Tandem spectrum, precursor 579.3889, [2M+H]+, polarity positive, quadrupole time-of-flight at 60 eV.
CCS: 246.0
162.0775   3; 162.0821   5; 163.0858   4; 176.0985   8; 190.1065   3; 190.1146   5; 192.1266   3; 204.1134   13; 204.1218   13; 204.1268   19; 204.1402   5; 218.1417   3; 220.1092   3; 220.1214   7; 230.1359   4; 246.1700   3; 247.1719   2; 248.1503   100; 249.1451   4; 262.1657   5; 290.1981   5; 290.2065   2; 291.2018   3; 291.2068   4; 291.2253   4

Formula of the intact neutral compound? C15H23N5O
Q: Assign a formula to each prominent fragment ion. 290.1981 C15H24N5O+, 262.1657 C13H20N5O+, 248.1503 C12H18N5O+, 220.1214 C10H14N5O+, 218.1417 C11H16N5+, 204.1134 C11H14N3O+
Enter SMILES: CC1CN(c2nnc(-c3ccc[nH]3)n2C(C)C)CCCO1
